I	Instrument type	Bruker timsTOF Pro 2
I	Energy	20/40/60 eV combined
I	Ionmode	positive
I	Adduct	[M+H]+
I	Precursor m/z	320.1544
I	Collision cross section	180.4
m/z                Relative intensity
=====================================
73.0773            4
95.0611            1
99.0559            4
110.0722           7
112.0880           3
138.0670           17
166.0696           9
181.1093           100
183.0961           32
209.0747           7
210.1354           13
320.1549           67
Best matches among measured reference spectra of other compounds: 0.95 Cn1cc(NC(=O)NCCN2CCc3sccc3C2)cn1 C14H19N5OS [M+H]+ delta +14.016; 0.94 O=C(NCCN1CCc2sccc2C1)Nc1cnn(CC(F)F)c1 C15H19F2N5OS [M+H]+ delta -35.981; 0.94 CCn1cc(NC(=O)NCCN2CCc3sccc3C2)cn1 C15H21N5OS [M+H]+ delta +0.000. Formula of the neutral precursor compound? C15H21N5OS. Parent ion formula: C15H22N5OS+. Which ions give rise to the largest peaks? 210.1354 C9H16N5O+; 209.0747 C10H13N2OS+; 183.0961 C9H15N2S+; 181.1093 C8H13N4O+; 166.0696 C9H12NS+; 138.0670 C6H8N3O+; 110.0722 C5H8N3+; 73.0773 C3H9N2+. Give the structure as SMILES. Cc1nn(C)cc1NC(=O)NCCN1CCc2sccc2C1.
